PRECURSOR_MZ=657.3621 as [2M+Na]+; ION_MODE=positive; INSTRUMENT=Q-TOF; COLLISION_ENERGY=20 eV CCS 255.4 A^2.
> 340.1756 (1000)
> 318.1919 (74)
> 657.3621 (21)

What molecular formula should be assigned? C16H23N5O2. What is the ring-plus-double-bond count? 8.
